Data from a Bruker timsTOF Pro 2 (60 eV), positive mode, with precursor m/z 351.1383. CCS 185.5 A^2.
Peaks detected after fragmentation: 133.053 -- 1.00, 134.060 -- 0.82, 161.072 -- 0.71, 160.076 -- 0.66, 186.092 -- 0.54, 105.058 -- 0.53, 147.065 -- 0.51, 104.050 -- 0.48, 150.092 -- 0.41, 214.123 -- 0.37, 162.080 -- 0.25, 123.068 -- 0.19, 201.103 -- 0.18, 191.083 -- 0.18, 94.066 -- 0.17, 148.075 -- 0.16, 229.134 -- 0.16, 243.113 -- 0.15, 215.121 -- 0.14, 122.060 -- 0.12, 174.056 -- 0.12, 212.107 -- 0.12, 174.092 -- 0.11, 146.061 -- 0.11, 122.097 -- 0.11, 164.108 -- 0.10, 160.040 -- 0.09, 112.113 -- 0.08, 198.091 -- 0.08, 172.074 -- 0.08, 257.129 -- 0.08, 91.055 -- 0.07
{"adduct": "[M+H-H2O]+", "formula": "C17H24N2O5S", "groups": "carboxylic acid, amide, sulfonamide, benzene ring, piperidine", "smiles": "CS(=O)(=O)N1CCC(C(=O)N(CCC(=O)O)Cc2ccccc2)CC1", "name": "3-[N-benzyl-1-(1-methanesulfonylpiperidin-4-yl)formamido]propanoic acid"}
